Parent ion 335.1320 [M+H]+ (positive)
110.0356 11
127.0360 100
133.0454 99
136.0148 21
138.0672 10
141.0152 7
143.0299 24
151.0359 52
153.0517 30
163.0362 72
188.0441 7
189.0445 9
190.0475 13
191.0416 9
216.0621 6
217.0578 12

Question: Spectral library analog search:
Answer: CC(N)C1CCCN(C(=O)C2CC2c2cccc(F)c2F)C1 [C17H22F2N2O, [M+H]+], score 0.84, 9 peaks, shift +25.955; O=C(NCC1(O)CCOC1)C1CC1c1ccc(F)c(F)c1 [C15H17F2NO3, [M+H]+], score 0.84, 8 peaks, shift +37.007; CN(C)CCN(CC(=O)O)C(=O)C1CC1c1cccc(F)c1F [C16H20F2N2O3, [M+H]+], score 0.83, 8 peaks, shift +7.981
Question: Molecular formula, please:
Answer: C16H16F2N4O2
Question: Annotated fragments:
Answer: 163.0362 C10H5F2+, 153.0517 C9H7F2+, 151.0359 C9H5F2+, 136.0148 C5H2N3O2+, 127.0360 C7H5F2+
Question: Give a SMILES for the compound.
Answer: CCn1cc(NC(=O)C2CC2c2ccc(F)cc2F)c(C(N)=O)n1
Question: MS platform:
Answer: Bruker timsTOF Pro 2
Question: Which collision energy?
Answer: 60 eV
Question: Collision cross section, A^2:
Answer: 179.5
